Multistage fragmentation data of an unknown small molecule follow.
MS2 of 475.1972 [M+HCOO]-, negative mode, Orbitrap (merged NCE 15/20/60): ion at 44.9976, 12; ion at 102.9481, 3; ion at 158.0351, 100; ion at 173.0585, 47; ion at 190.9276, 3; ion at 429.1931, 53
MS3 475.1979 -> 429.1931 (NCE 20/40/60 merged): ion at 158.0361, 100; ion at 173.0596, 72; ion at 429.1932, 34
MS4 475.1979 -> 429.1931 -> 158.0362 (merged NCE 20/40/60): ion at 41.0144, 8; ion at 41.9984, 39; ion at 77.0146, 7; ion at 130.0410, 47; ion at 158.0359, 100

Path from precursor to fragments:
C26H27N4O5- -(CH2O2)-> C25H25N4O3- -(C17H21NO2)-> C8H4N3O-
Formula	C25H26N4O3
Smiles	CC(=O)Nc1ccc(-c2noc(C3CCN(C(=O)C4(c5ccccc5)CC4)CC3)n2)cc1
Name	N-(4-{5-[1-(1-PHENYLCYCLOPROPANECARBONYL)PIPERIDIN-4-YL]-1,2,4-OXADIAZOL-3-YL}PHENYL)ACETAMIDE
